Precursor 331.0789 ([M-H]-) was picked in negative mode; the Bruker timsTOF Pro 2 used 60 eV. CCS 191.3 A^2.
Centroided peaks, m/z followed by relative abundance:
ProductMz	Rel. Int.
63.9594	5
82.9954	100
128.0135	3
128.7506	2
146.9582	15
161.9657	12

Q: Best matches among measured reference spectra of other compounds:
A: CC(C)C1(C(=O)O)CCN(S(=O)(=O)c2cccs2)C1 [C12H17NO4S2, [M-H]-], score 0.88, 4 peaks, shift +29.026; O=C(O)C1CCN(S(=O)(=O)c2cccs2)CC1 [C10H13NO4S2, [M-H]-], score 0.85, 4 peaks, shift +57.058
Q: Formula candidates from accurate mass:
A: C13H20N2O4S2 (-0.8 ppm), C12H20Cl2F2N2O2 (-2.4 ppm), C12H18FN4O2PS (-3.1 ppm), C10H21FN2O5S2 (-4.3 ppm), C12H23F2O2PS2 (+5.0 ppm); 87 CHNOPSFCl formulas within 10 ppm
Q: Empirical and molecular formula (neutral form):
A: C13H20N2O4S2
Q: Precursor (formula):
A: C13H19N2O4S2-
Q: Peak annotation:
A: 146.9582 C4H3O2S2-, 82.9954 C4H3S-
Q: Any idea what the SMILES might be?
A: CN(CC(=O)O)C1CCCN(S(=O)(=O)c2cccs2)CC1
